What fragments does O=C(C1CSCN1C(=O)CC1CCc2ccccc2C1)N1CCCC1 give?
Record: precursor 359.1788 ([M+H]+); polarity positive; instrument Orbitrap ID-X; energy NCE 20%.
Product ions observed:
{"peaks": [[72.081, 6.9, "C4H10N+"], [88.021, 19.5, "C3H6NS+"], [129.070, 100.0, "C10H9+"], [166.069, 8.8, "C9H12NS+"], [173.096, 71.2, "C12H13O+"], [187.090, 59.2, "C8H15N2OS+"], [260.110, 25.4, "C15H18NOS+"], [288.105, 68.5, "C16H18NO2S+"]]}
